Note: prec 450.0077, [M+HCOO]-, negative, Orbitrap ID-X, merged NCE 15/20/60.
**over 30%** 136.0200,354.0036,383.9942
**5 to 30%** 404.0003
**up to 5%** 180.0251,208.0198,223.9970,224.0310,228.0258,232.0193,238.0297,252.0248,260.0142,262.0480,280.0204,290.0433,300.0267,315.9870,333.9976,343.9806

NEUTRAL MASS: 405.0094
PRECURSOR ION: C17H9F5NO6S-
FRAGMENTS: 404.0003 C16H7F5NO4S-; 290.0433 C15H7F3NO2-; 136.0200 C7H3FNO-
NEUTRAL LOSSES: CH2O2 (formic acid from the adduct) to 404.0003
FORMULA: C16H8F5NO4S
RDBE: 11
CLASS: Organic oxygen compounds > Organooxygen compounds > Ethers
GROUPS: alcohol; nitrile; benzene ring; aryl fluoride
SMILES: N#Cc1cc(F)cc(Oc2ccc3c(c2C(F)F)C(O)C(F)(F)S3(=O)=O)c1
NAME: HIF-2alpha-IN-1
